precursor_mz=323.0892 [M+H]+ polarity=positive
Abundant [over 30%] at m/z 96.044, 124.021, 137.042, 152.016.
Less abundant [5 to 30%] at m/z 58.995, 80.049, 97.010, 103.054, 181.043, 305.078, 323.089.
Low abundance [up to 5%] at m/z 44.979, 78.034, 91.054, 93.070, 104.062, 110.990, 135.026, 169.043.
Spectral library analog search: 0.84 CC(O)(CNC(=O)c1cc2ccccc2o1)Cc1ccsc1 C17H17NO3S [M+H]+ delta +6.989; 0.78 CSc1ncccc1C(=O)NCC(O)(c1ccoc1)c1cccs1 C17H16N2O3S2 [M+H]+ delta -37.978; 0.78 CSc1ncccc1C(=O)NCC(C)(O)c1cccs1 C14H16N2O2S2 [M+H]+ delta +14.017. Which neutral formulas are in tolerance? C10H21F2O5PS (+1.2 ppm), C15H18N2O2S2 (+3.0 ppm), C9H20F2N2O4S2 (-4.1 ppm), C13H20FO4PS (+4.7 ppm); 46 CHNOPSFCl formulas within 5 ppm. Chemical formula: C15H18N2O2S2. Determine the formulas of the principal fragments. 305.078 C15H17N2OS2+; 181.043 C8H9N2OS+; 152.016 C7H6NOS+; 137.042 C8H9S+; 124.021 C6H6NS+; 97.010 C5H5S+; 96.044 C5H6NO+; 80.049 C5H6N+. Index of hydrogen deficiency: 8. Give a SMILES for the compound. CSc1ncccc1C(=O)NCC(C)(O)Cc1ccsc1. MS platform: Orbitrap ID-X. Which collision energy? merged NCE 20/30/60.
